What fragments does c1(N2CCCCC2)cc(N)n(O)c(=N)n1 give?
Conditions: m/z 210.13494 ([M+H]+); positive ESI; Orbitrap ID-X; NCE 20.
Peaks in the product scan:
strong (>30%): 210.13565 193.13275
medium (5-30%): 137.08252 164.09358 192.12501
weak (<5%): 84.08092 110.05906 125.06988
